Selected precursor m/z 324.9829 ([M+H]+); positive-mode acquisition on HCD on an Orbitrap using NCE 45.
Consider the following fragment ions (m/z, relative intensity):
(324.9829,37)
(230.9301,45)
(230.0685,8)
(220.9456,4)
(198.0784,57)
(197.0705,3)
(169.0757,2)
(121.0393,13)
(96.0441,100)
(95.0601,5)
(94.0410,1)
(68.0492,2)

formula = C12H9IN2O
smiles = C(=O)(Nc1cccnc1)c1cccc(I)c1
name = 3-iodo-N-(pyridin-3-yl)benzamide
